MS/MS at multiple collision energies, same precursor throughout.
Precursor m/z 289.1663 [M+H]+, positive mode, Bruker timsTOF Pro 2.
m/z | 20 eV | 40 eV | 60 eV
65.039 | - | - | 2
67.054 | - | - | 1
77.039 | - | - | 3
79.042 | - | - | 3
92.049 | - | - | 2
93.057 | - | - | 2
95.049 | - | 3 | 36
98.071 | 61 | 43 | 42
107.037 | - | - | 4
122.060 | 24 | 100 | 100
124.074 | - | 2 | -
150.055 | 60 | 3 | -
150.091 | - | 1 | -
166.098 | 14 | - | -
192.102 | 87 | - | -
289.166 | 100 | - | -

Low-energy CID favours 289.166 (C15H21N4O2+), whereas high-energy CID favours 122.060 (C7H8NO+).
From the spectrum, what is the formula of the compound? C15H20N4O2. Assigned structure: COc1ccc(NC(=O)CC(C)n2nc(C)nc2C)cc1.
